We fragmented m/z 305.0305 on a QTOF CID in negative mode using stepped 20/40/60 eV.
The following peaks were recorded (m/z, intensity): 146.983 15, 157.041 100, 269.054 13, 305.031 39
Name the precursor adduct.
[M-H]-
If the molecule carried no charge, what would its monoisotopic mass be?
306.0371
Formulas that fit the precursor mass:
C10H6F4N4O3 (+0.6 ppm), C15H9ClF2N2O (+2.1 ppm), C11H10N6OS2 (+6.6 ppm), C9H12Cl2N6O2 (-6.9 ppm), C11H15Cl2F3O2 (-7.7 ppm); 77 CHNOPSFCl formulas within 10 ppm
Molecular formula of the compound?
C15H9ClF2N2O
Fragment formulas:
269.054 C15H7F2N2O-; 157.041 C9H5N2O-; 146.983 C6H2ClF2-
Q: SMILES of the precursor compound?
N#CCc1ccccc1NC(=O)c1cc(F)c(F)cc1Cl
